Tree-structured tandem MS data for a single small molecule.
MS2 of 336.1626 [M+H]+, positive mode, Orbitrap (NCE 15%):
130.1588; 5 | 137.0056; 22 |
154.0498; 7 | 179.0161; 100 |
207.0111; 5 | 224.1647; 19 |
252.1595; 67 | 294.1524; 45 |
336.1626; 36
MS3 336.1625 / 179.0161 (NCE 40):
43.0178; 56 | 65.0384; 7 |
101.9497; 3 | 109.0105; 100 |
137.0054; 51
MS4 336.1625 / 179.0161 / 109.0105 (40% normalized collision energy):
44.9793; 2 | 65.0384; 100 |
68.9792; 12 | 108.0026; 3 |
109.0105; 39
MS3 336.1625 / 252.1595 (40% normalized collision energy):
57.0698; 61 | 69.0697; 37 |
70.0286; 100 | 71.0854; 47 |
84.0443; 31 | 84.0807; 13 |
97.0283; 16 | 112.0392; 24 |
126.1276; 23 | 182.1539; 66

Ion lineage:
C18H26NO3S+, minus C9H19NO gives C9H7O2S+, minus C3H2O2 gives C6H5S+
C18H26NO3S+, minus C4H4S gives C14H22NO3+
formula: C18H25NO3S
smiles: CCCCC(CC)CN1C(=O)C(O)=C(C(C)=O)C1c1cccs1
name: 4-acetyl-1-(2-ethylhexyl)-3-hydroxy-5-(2-thienyl)-1,5-dihydro-2H-pyrrol-2-one
